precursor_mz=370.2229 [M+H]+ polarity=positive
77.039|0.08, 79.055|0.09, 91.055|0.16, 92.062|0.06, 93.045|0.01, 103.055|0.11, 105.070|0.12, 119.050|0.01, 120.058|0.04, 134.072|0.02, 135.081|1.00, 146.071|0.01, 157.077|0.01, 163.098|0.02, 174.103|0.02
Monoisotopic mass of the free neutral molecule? 369.2165
Formula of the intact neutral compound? C20H27N5O2
Can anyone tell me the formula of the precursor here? C20H28N5O2+
For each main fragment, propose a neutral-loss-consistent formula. 135.081 C9H11O+, 105.070 C8H9+, 91.055 C7H7+
Annotated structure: c1(OC)ccc(C)c(CNC2CCN(c3nc(C(N)=O)nc(C)c3C)C2)c1
Instrument: Bruker timsTOF Pro 2
CE: 60 eV
Collision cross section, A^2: 190.6
